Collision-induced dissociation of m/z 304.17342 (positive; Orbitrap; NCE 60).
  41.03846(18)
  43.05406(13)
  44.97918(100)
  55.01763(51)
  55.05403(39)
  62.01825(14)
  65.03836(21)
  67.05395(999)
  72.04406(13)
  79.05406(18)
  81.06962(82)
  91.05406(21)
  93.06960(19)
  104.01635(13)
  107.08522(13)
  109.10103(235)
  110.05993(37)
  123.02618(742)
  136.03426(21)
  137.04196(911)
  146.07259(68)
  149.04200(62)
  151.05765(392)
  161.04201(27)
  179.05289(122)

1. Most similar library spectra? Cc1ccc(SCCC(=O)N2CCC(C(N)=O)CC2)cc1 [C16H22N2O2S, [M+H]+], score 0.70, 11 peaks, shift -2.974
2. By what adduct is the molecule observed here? [M+H]+
3. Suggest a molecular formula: C18H25NOS
4. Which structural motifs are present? amide, thioether, benzene ring
5. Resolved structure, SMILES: Cc1ccc(SCCC(=O)NCCC2=CCCCC2)cc1
